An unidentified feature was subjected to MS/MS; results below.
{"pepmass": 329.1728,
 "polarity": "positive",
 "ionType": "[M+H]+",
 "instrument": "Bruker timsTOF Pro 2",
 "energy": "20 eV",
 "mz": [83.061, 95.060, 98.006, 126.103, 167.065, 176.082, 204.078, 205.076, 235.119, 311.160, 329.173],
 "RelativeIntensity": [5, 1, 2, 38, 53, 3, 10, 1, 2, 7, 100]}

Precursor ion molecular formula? C16H21N6O2+
Which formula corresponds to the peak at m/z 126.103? C6H12N3+
Formula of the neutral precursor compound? C16H20N6O2
What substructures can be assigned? amide, imidazole, pyrazole, pyrimidine
Please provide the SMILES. Cc1nc2cc(=O)[nH]n2c(C)c1CC(=O)N(C)CCc1c[nH]cn1
